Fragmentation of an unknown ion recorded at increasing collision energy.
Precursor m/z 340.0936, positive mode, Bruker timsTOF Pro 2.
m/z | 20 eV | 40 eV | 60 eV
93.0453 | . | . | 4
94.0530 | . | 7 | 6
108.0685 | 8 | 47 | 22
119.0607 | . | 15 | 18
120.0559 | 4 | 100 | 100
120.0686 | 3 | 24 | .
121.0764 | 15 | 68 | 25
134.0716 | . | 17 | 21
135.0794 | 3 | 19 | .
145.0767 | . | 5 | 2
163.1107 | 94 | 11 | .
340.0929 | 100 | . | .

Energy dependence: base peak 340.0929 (C15H16F2N3O2S+) at low CE -> 120.0559 (C6H6N3+) at high CE.
adduct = [M+H]+
fragments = 134.0716 C7H8N3+, 121.0764 C7H9N2+, 120.0686 C7H8N2+, 120.0559 C6H6N3+, 119.0607 C7H7N2+, 108.0685 C6H8N2+
formula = C15H15F2N3O2S
smiles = O=S(=O)(Nc1cccnc1N1CCCC1)c1cc(F)ccc1F
name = 2,5-difluoro-N-[2-(pyrrolidin-1-yl)pyridin-3-yl]benzene-1-sulfonamide
